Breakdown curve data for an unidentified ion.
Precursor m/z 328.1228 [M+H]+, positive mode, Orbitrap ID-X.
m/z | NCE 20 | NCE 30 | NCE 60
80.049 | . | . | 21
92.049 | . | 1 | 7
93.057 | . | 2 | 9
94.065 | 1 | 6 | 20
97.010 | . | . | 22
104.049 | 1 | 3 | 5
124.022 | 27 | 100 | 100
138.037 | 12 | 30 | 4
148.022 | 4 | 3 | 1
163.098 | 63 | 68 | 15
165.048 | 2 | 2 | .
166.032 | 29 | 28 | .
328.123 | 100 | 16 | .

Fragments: 166.032 C8H8NOS+; 163.098 C8H11N4+; 138.037 C7H8NS+; 94.065 C6H8N+
Formula: C16H17N5OS
Smiles: CC(C)c1nnc2ccc(SCC(=O)Nc3ccccc3)nn12
